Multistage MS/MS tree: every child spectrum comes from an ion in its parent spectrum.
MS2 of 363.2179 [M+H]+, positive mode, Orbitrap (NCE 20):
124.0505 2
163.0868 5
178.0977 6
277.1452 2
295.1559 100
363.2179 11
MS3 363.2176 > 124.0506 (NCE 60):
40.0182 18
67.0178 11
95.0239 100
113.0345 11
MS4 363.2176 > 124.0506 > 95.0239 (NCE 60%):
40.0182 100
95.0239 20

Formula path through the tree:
C22H27N4O+ -(C17H21N)-> C5H6N3O+ -(CH3N)-> C4H3N2O+
{"formula": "C22H26N4O", "smiles": "O=C(c1ccnn1C1CCCC1)N1CCC(c2c[nH]c3ccccc23)CC1"}
